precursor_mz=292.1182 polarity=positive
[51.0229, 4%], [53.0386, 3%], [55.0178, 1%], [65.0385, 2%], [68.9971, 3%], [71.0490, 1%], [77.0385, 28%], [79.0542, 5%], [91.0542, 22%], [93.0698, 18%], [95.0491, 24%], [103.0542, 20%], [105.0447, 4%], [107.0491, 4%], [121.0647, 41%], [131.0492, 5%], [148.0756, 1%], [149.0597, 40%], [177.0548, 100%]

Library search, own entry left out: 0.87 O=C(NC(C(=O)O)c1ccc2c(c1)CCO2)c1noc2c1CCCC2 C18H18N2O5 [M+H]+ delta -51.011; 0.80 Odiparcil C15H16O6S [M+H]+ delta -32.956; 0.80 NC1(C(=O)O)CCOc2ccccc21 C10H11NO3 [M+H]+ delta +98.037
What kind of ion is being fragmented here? [M+H]+
Neutral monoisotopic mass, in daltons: 291.1107
Determine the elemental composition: C15H17NO5
Major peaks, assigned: 177.0548 C10H9O3+; 149.0597 C9H9O2+; 121.0647 C8H9O+
Annotated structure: O=C(NC(C(=O)O)c1ccc2c(c1)CCO2)C1CCCO1
Name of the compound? 2-(2,3-dihydro-1-benzofuran-5-yl)-2-{[(2S)-oxolan-2-yl]formamido}acetic acid
Instrument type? Orbitrap ID-X, MSn scans merged into one pseudo-MS2
Which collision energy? merged NCE 15/20/40/60
